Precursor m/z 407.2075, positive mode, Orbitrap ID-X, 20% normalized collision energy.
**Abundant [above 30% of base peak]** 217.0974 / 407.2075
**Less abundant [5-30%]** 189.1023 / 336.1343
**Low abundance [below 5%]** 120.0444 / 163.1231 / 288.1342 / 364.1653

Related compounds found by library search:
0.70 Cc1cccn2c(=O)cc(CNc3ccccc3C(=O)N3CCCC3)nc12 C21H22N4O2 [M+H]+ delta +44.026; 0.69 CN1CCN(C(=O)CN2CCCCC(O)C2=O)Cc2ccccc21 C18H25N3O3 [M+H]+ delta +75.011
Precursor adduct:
[M+H]+
What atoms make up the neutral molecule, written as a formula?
C23H26N4O3
Write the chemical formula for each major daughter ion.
336.1343 C19H18N3O3+; 217.0974 C12H13N2O2+; 189.1023 C11H13N2O+; 163.1231 C10H15N2+
Connectivity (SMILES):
C1CN(c2ccccc2)CCN1C(=O)C(=O)Nc1ccc(C(=O)N2CCCC2)cc1
